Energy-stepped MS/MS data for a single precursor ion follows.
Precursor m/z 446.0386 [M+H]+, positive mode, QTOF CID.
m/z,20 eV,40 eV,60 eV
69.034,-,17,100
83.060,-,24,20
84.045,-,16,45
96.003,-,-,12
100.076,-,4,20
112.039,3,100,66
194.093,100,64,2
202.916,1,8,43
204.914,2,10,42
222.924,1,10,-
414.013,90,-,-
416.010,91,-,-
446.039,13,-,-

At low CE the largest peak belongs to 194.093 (C9H12N3O2+); by high CE, 69.034 (C4H5O+) is largest.
Base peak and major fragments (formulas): 414.013 C15H17BrN3O4S+; 202.916 C6H4BrOS+; 194.093 C9H12N3O2+; 100.076 C5H10NO+; 96.003 C5H4S+; 84.045 C4H6NO+; 83.060 C4H7N2+; 69.034 C4H5O+
Chemical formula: C16H20BrN3O5S
Predicted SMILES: C(CCNC(=O)OC)c1nc(C(C)(C)S(=O)(=O)c2ccc(Br)cc2)no1
